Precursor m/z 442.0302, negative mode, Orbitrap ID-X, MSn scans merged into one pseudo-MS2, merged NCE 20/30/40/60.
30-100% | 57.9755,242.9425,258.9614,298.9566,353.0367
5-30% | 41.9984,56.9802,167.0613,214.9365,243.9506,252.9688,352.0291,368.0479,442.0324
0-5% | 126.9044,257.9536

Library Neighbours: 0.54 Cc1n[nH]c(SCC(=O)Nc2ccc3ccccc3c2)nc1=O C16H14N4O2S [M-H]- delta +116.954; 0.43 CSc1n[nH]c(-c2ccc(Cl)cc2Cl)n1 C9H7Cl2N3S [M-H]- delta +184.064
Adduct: [M-H]-
Formula: C20H15Cl2N5OS
Smiles: Nn1c(SCC(=O)Nc2ccc3ccccc3c2)nnc1-c1ccc(Cl)c(Cl)c1
